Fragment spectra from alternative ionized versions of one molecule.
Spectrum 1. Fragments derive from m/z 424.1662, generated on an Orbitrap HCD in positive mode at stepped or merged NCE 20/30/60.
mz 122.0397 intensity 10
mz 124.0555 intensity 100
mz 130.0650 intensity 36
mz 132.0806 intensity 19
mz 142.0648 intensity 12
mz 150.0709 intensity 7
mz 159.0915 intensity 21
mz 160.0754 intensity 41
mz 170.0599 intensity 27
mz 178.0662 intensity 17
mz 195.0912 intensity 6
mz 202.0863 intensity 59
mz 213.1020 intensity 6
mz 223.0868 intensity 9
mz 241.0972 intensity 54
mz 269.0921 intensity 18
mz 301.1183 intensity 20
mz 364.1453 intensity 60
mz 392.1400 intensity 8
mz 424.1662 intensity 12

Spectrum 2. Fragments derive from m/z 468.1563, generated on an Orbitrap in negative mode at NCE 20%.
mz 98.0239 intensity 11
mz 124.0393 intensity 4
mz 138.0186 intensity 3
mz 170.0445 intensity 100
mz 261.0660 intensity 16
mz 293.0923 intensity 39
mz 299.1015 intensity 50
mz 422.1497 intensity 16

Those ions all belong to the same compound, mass 423.1589 from 424.1662 as [M+H]+, 423.1581 from 468.1563 as [M+HCOO]-.
Formula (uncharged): C23H22FN3O4
Give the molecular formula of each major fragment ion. from the [M+H]+ precursor, 364.1453 C21H19FN3O2+, 241.0972 C14H13N2O2+, 202.0863 C12H12NO2+, 160.0754 C10H10NO+, 124.0555 C7H7FN+
Class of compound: Peptidomimetics / Hybrid peptides
Annotation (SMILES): COC(=O)C(Cc1c[nH]c2ccccc12)NC(=O)C1CC(=O)N(c2ccccc2F)C1
What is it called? EiM08-09419
